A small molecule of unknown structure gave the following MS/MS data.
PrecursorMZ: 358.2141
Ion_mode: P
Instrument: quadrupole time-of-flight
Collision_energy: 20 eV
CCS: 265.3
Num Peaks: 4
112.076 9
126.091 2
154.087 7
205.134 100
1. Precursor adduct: [M+H]+
2. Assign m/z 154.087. C8H12NO2+
3. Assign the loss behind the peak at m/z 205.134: C8H11NO2
4. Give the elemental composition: C20H27N3O3
5. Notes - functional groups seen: amide, benzene ring, piperidine
6. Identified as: 1-[2-(cyclobutylformamido)propanoyl]-N-phenylpiperidine-4-carboxamide
7. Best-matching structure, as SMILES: CC(NC(=O)C1CCC1)C(=O)N1CCC(C(=O)Nc2ccccc2)CC1
